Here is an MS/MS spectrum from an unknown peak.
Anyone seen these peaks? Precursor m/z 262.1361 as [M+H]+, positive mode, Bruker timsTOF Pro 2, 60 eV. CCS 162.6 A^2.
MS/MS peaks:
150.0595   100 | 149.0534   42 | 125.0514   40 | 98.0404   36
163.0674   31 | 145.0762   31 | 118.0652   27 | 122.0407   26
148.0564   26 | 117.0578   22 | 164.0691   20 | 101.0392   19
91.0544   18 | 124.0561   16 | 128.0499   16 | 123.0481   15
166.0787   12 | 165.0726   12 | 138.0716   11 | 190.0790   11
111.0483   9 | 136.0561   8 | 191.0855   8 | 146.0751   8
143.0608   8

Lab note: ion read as [M+H]+, so M = 262.1361 - 1.0073 = 261.1288 Da.
With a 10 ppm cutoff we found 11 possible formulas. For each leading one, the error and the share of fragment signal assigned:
C11H17F2N3O2 -0.2 ppm, 40%
C12H21FNO2P -2.2 ppm, 54%
C14H16FN3O +4.1 ppm, 88%
C14H16FN3O is favoured by the fragmentation data (+4.1 ppm; RDBE 8).
Breaking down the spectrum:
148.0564 C9H7FN+, loss of C5H10N2O
128.0499 C9H6N+, loss of C5H11FN2O
124.0561 C7H7FN+, loss of C7H10N2O
123.0481 C7H6FN+, loss of C7H11N2O
122.0407 C7H5FN+, loss of C7H12N2O
118.0652 C8H8N+, loss of C6H9FN2O
117.0578 C8H7N+, loss of C6H10FN2O
Compound: CCC(=O)Nc1ccc(-n2nc(C)cc2C)c(F)c1; Formula: C14H16FN3O
